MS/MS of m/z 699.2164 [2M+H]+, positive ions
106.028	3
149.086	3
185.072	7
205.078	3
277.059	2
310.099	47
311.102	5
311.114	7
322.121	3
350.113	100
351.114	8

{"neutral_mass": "349.1038", "formula": "C17H14F3N3O2", "fragments": "106.028 C6H4NO+", "smiles": "O=C1NCCN(C(=O)c2cccnc2)C1c1ccccc1C(F)(F)F", "instrument": "Bruker timsTOF Pro 2", "collision_energy": "stepped 20/40/60 eV", "ccs": "239.9"}
